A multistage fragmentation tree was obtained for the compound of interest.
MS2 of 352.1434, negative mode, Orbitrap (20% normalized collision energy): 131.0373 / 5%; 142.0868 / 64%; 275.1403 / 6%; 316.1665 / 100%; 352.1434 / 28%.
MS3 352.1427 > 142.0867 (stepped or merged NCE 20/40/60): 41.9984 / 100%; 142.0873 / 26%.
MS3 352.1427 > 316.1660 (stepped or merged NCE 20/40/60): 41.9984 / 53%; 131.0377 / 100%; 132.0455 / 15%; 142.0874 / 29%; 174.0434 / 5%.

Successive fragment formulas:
C17H23ClN3O3- -(C10H11ClN2O)-> C7H12NO2-
C17H23ClN3O3- -(ClH)-> C17H22N3O3-
1. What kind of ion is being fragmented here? [M+Cl]-
2. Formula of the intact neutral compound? C17H23N3O3
3. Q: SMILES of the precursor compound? Cc1noc(-c2ccccc2)c1NC(=O)NC(C)(C)C(C)(C)O
